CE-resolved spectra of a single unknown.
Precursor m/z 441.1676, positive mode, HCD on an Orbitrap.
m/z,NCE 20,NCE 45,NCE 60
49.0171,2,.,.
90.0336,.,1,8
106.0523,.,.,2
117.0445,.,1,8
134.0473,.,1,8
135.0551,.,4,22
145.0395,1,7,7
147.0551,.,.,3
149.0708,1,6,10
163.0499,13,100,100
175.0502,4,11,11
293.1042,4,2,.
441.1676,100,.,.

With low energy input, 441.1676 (C24H21N6O3+) is the prominent product ion; with high energy input, 163.0499 (C8H7N2O2+) is.
1. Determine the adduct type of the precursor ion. [M+H]+
2. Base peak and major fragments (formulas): 175.0502 C9H7N2O2+; 163.0499 C8H7N2O2+; 135.0551 C7H7N2O+
3. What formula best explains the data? C24H20N6O3
4. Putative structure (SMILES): n1cc(C(=O)Nc2ccc(NC(=O)c3cc4ccccn4n3)cc2C)n2ccc(OC)cc12
